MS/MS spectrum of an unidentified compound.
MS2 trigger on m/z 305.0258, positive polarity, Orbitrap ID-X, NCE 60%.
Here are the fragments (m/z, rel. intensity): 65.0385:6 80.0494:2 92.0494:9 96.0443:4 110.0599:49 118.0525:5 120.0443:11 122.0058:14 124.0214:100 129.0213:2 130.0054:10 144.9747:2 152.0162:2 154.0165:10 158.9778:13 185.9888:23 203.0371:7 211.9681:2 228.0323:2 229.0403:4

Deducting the [M+H]+ adduct from the precursor gives 305.0258 - 1.0073 = 304.0185 Da.
formula_candidates=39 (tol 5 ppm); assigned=C13H9ClN4OS; error=-0.1 ppm; rdbe=11
My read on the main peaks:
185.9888 C6H5ClN3S+, loss of C7H5NO
154.0165 C6H5ClN3+, loss of C7H5NOS
124.0214 C6H6NS+, loss of C7H4ClN3O
122.0058 C6H4NS+, loss of C7H6ClN3O
92.0494 C6H6N+, loss of C7H4ClN3OS
Assign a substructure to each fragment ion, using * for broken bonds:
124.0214 *SCc1ccccn1
122.0058 *SCc1ccccn1
92.0494 *Cc1ccccn1
The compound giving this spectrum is 7-chloro-2-[(2-pyridinylmethyl)sulfanyl]-4H-pyrido[1,2-a][1,3,5]triazin-4-one, C13H9ClN4OS, SMILES O=c1nc(SCc2ccccn2)nc2ccc(Cl)cn12.
